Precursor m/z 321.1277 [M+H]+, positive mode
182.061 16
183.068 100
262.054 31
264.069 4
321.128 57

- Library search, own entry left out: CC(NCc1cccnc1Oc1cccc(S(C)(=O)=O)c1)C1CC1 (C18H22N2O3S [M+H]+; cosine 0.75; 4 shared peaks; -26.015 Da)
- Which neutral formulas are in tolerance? C16H18ClFN4 (+0.1 ppm), C12H23ClF2O5 (+0.7 ppm), C24H16O (+1.0 ppm), C15H25ClO3S (-2.7 ppm), C16H20N2O3S (+3.0 ppm); 57 CHNOPSFCl formulas within 10 ppm
- Elemental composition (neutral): C16H20N2O3S
- Which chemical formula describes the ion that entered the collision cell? C16H21N2O3S+
- Propose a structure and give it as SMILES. n1cccc(CNC(C)C)c1Oc1cccc(S(C)(=O)=O)c1
- MS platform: Bruker timsTOF Pro 2
- Which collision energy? 20 eV
- Collision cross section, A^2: 170.6
